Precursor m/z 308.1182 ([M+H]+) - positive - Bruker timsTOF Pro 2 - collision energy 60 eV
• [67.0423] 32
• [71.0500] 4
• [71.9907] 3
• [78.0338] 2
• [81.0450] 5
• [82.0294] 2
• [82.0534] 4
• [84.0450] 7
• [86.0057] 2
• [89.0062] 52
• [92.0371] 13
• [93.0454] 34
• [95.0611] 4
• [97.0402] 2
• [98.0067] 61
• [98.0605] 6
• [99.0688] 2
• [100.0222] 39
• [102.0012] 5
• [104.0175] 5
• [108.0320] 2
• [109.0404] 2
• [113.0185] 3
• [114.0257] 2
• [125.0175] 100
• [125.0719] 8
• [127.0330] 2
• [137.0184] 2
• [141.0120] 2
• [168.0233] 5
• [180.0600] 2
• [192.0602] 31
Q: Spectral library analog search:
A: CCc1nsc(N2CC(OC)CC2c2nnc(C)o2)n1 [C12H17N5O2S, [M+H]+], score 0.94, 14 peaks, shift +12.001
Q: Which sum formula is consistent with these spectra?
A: C13H17N5O2S
Q: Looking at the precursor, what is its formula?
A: C13H18N5O2S+
Q: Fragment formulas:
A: 192.0602 C9H10N3S+; 125.0719 C6H9N2O+; 125.0175 C5H5N2S+; 98.0605 C5H8NO+; 93.0454 C5H5N2+; 92.0371 C5H4N2+; 84.0450 C4H6NO+; 67.0423 C4H5N+
Q: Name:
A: 2-[(2R,4S)-1-(3-cyclopropyl-1,2,4-thiadiazol-5-yl)-4-methoxypyrrolidin-2-yl]-5-methyl-1,3,4-oxadiazole
Q: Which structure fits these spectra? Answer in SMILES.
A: N1(c2nc(C3CC3)ns2)CC(OC)CC1c1nnc(C)o1
